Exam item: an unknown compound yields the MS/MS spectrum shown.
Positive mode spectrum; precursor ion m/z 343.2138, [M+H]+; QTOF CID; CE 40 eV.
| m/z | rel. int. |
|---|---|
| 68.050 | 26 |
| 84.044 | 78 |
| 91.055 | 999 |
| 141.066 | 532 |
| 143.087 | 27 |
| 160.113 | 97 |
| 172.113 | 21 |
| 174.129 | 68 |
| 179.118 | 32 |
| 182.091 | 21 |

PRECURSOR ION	C19H27N4O2+
FRAGMENTS	160.113 C11H14N+; 141.066 C6H9N2O2+; 91.055 C7H7+
FORMULA	C19H26N4O2
RDBE	9
SMILES	CN(CC1CCN(Cc2ccccc2)C1)c1cc(=O)n(C)c(=O)n1C
